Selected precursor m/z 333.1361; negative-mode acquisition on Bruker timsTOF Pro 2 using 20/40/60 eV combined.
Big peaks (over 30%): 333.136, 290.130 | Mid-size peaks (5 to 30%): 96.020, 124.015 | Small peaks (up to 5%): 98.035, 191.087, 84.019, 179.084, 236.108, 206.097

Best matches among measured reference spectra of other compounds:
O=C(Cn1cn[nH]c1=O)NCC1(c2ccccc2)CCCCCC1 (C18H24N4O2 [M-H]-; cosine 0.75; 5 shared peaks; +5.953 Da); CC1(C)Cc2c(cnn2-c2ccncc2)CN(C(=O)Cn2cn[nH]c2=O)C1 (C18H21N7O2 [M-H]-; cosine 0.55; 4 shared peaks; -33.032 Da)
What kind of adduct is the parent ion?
[M-H]-
What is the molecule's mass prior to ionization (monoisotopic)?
334.1430
Molecular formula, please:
C19H18N4O2
Q: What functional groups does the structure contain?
amide, benzene ring
What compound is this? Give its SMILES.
c1cccc(C2CN(C(=O)Cn3cn[nH]c3=O)Cc3ccccc32)c1
